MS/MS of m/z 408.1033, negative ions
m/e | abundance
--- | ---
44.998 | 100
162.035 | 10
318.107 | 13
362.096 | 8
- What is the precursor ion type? [M+HCOO]-
- Monoisotopic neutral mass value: 363.1053
- Elemental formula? C17H18FN3O3S
- Main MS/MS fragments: 362.096 C17H17FN3O3S-; 318.107 C16H17FN3OS-; 44.998 CHO2-
- What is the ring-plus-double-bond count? 10
- Superclass/class: Organoheterocyclic compounds > Quinolines and derivatives > Quinoline carboxylic acids
- SMILES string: CN1CCN(c2c(F)cc3c(=O)c(C(=O)O)cn4c3c2SCC4)CC1
- Any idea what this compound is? Rufloxacin
- Instrument: Orbitrap ID-X
- CE: merged NCE 15/20/60
